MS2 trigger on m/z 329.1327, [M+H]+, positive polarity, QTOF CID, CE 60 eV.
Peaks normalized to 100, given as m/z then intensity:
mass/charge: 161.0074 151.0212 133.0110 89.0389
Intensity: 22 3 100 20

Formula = C18H20N2O2S
Name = 1-(1-benzothiophene-7-carbonyl)-3-(pyrrolidine-1-carbonyl)pyrrolidine
Smiles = O=C(c1cccc2ccsc12)N1CCC(C(=O)N2CCCC2)C1
